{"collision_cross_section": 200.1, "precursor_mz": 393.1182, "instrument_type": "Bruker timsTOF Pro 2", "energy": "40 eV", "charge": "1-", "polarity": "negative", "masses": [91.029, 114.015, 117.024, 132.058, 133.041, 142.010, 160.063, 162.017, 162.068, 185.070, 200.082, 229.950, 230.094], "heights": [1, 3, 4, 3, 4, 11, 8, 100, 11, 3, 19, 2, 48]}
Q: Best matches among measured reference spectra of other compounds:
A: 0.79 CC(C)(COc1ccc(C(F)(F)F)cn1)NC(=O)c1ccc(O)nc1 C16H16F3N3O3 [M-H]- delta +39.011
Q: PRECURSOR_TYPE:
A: [M-H]-
Q: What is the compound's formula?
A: C18H17F3N4O3
Q: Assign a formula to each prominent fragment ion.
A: 230.094 C12H12N3O2-; 200.082 C11H10N3O-; 162.017 C6H3F3NO-; 160.063 C9H8N2O-; 133.041 C7H5N2O-
Q: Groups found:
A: amide; pyridine; trifluoromethyl
Q: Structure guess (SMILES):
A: O=C(NCCOc1ncccc1C(F)(F)F)c1ccnc(NC(=O)C2CC2)c1
